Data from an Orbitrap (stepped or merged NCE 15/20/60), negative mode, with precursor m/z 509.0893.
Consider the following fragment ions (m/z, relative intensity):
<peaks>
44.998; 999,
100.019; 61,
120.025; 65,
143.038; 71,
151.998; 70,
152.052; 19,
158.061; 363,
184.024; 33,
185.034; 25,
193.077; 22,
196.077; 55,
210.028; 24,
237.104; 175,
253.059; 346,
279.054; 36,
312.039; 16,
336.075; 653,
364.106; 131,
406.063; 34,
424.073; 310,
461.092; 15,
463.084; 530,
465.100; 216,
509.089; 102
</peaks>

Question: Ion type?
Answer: [M+HCOO]-
Question: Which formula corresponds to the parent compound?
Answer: C21H16F4N4O2S
Question: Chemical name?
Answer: Enzalutamide
Question: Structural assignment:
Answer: CNC(=O)c1ccc(N2C(=S)N(c3ccc(C#N)c(C(F)(F)F)c3)C(=O)C2(C)C)cc1F
